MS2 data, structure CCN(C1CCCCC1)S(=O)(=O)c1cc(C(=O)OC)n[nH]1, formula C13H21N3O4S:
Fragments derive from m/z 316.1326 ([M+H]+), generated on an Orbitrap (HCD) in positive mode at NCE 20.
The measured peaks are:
79.021;12
83.085;2 (C6H11+)
202.028;3 (C6H8N3O3S+)
220.038;100 (C6H10N3O4S+)
234.054;33 (C7H12N3O4S+)
